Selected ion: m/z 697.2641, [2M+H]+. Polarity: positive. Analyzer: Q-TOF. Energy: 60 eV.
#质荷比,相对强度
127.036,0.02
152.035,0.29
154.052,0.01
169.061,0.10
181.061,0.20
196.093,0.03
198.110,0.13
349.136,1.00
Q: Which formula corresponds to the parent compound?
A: C18H18F2N2O3
Q: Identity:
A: 5-{2-[(2,5-difluorophenyl)methyl]pyrrolidine-1-carbonyl}-4-methoxy-1,2-dihydropyridin-2-one
Q: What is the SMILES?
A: COc1cc(=O)[nH]cc1C(=O)N1CCCC1Cc1cc(F)ccc1F
